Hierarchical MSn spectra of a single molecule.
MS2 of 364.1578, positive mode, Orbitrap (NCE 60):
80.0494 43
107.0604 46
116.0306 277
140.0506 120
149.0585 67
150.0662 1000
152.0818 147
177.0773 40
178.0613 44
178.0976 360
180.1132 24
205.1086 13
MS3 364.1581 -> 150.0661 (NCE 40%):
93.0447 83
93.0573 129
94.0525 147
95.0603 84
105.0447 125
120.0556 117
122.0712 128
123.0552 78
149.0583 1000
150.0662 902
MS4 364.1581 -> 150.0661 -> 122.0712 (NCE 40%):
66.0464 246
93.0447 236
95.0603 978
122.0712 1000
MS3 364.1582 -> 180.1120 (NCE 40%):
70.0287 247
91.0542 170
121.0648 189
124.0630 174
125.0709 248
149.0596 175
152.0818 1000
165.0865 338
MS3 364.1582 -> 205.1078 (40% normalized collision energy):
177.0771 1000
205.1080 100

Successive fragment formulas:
C17H20F2N5O2+ -(C10H12F2N2O)-> C7H8N3O+ -(CO)-> C6H8N3+
C17H20F2N5O2+ -(C8H6F2N2O)-> C9H14N3O+
C17H20F2N5O2+ -(C7H7F2NO)-> C10H13N4O+
Adduct	[M+H]+
Formula	C17H19F2N5O2
Smiles	CCn1nc2c(cc1=O)CN(C(=O)NC(C)c1c(F)cncc1F)CC2
